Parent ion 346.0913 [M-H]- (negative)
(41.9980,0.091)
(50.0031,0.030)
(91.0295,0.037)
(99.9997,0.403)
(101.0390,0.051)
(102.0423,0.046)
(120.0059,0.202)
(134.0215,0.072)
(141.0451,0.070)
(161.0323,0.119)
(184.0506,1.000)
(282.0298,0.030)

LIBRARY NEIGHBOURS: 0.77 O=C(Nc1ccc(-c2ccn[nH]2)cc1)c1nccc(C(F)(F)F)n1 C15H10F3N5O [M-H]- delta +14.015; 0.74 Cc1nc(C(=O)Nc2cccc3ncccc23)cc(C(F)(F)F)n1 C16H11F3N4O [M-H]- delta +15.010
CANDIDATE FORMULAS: C10H22NO10P (+1.3 ppm), C16H12F3N5O (-2.4 ppm), C11H24ClFN3O2PS (-3.9 ppm), C15H19F2NO4S (-4.9 ppm); 41 CHNOPSFCl formulas within 5 ppm
FORMULA: C16H12F3N5O
FRAGMENTS: 184.0506 C10H6N3O-; 161.0323 C6H4F3N2-; 141.0451 C9H5N2-; 91.0295 C5H3N2-; 41.9980 CNO-
DIAGNOSTIC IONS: 41.9980 = cyanate
SMILES: Cc1nc(C(=O)Nc2cccc(-c3ccn[nH]3)c2)cc(C(F)(F)F)n1
INSTRUMENT: Orbitrap ID-X
COLLISION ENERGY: NCE 60
